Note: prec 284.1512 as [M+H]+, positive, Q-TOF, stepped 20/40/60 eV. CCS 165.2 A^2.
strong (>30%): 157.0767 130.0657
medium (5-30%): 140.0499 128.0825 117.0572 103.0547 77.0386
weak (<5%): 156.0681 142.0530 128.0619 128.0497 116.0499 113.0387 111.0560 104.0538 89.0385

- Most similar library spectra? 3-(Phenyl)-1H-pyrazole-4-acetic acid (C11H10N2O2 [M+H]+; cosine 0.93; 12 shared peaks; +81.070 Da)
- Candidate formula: C15H17N5O
- For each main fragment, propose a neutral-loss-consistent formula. 157.0767 C10H9N2+; 140.0499 C10H6N+; 77.0386 C6H5+
- Marker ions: 77.0386 = phenyl
- Which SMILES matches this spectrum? CC(C)c1nnc(NCc2c[nH]nc2-c2ccccc2)o1
